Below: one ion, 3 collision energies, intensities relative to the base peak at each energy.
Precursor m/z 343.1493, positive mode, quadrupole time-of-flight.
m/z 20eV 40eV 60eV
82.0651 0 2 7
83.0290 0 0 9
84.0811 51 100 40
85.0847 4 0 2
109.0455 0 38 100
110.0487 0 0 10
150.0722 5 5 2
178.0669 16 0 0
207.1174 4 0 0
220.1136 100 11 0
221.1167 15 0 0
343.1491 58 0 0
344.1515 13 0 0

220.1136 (C13H15FNO+) is most intense at low collision energy but is overtaken by 109.0455 (C7H6F+) at high collision energy.
Determine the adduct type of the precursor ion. [M+H]+. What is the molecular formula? C16H23FN2O3S. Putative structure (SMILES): CCS(=O)(=O)N(C)C1CCN(C(=O)Cc2cccc(F)c2)CC1.
